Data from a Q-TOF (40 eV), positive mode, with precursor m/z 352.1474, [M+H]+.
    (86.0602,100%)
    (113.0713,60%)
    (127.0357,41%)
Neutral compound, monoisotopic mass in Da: 351.1394. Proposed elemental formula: C17H19F2N3O3. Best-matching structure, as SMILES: CC(C)c1nnc(C2COCCN2C(=O)Cc2ccc(F)cc2F)o1.
